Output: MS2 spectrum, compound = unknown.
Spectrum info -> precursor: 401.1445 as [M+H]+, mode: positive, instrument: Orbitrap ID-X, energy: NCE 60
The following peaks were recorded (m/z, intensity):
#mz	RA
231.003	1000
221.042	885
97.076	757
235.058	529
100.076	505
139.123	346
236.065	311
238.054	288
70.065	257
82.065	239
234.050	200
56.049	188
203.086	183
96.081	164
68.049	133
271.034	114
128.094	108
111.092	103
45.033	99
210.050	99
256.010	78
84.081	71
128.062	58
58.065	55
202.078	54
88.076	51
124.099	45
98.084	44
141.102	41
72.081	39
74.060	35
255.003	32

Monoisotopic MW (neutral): 400.1376
Determine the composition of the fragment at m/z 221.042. C15H9S+
Provide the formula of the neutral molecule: C22H25ClN2OS
Sum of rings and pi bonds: 11
Substructures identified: alcohol; tertiary amine; benzene ring; piperazine; aryl chloride
Structure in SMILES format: OCCN1CCN(CCC=C2c3ccccc3Sc3ccc(Cl)cc32)CC1
Exam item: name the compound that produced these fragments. Zuclopenthixol
